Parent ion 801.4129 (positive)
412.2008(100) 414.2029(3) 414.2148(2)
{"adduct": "[2M+Na]+", "formula": "C24H27N3O2", "rdbe": "13", "instrument": "Bruker timsTOF Pro 2", "collision_energy": "20/40/60 eV combined", "ccs": "289.7"}
